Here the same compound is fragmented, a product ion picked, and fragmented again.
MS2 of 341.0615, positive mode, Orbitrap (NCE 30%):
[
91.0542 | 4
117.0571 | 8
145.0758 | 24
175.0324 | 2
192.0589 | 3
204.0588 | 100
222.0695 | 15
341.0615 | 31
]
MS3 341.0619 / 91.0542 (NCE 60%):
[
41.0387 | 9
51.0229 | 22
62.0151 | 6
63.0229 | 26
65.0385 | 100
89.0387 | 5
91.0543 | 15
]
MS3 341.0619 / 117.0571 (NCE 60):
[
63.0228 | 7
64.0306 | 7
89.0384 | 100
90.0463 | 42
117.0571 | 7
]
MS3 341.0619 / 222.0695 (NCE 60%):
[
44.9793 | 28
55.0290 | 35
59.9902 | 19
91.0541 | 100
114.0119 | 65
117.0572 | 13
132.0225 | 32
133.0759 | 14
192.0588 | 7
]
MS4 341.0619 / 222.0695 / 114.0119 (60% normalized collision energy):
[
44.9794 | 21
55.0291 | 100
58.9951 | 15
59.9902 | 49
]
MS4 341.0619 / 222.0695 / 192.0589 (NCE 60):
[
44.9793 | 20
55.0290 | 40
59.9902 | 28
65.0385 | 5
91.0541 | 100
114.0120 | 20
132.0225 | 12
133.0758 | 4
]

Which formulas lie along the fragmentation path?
C17H14ClN4S+, minus C10H7ClN4S gives C7H7+
C17H14ClN4S+, minus C9H7ClN3S gives C8H7N+
1. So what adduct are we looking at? [M+H]+
2. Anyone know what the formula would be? C17H13ClN4S
3. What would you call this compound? 3-benzyl-6-(4-chlorophenyl)-5H-[1,2,4]triazolo[3,4-b][1,3,4]thiadiazine
4. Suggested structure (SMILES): c1cc(Cl)ccc1C1=CSc2nnc(Cc3ccccc3)n2N1
